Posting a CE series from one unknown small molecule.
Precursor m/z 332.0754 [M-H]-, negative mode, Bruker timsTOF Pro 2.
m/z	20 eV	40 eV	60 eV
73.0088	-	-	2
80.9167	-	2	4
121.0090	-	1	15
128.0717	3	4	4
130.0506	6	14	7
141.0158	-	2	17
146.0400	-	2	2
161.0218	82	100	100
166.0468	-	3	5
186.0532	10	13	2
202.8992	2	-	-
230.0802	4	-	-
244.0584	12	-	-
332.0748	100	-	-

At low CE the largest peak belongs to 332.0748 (C14H13F3NO5-); by high CE, 161.0218 (C7H4F3O-) is largest.
fragments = 186.0532 C9H7F3N-; 161.0218 C7H4F3O-; 141.0158 C7H3F2O-; 130.0506 C5H8NO3-; 121.0090 C7H2FO-
formula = C14H14F3NO5
smiles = O=C(O)C1CN(C(=O)COc2ccc(C(F)(F)F)cc2)CCO1
